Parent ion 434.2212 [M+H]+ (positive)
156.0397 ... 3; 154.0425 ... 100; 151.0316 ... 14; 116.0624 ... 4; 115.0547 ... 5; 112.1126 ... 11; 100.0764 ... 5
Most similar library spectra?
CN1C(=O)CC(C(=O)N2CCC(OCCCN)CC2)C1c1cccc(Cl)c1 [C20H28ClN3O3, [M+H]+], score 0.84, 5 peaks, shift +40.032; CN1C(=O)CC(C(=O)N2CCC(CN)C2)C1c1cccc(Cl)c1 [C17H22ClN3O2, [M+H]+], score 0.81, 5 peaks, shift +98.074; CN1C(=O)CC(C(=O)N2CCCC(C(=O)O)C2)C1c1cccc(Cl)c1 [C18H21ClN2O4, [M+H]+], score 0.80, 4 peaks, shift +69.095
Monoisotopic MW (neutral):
433.2132
Which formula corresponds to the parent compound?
C23H32ClN3O3
Fingerprint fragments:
100.0764 = methylene-morpholinium
In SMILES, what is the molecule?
CN1C(=O)CC(C(=O)N2CCC(C)(CN3CCOCC3)CC2)C1c1cccc(Cl)c1
Instrument:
Bruker timsTOF Pro 2
Which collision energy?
60 eV
Collision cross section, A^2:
201.7
